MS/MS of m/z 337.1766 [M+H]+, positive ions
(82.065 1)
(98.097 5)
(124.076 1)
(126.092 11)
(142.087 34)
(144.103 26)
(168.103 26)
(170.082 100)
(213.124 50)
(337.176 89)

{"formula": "C17H24N2O5", "name": "1-{[2-(4-methoxyphenoxy)ethyl]carbamoyl}-4-methylpiperidine-4-carboxylic acid", "smiles": "COc1ccc(OCCNC(=O)N2CCC(C)(C(=O)O)CC2)cc1", "instrument": "Bruker timsTOF Pro 2", "collision_energy": "20 eV", "ccs": "185.9"}
